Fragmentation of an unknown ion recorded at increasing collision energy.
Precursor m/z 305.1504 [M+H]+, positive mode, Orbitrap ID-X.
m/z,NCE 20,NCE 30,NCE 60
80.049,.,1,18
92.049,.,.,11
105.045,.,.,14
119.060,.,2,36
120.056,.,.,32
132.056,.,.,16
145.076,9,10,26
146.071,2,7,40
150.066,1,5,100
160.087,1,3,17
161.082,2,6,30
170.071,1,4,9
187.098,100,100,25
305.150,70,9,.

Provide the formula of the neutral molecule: C17H16N6. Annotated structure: Cc1cc2c(N3CC(n4cnc5ccccc54)C3)nccn2n1.
